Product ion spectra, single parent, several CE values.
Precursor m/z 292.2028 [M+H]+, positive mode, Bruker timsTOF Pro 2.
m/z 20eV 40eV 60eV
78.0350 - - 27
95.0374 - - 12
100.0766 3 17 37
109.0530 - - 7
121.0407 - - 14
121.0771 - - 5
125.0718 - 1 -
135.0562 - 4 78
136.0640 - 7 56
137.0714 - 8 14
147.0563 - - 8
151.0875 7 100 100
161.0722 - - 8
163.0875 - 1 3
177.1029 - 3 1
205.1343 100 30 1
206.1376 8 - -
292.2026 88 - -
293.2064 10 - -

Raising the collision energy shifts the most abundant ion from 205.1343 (C12H17N2O+) to 151.0875 (C8H11N2O+).
Q: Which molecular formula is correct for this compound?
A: C16H25N3O2
Q: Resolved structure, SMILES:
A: C1CCN(c2ncccc2OC)CC1CN1CCOCC1
